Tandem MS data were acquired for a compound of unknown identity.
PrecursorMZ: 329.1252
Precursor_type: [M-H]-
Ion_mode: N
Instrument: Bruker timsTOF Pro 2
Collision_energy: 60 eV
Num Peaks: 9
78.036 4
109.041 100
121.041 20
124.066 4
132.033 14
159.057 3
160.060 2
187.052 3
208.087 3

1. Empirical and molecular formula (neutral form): C16H18N4O4
2. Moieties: carboxylic acid, amide, pyridine
3. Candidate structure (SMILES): CC(C)C(NC(=O)c1ccc(C(=O)O)cn1)c1nc(C2CC2)no1
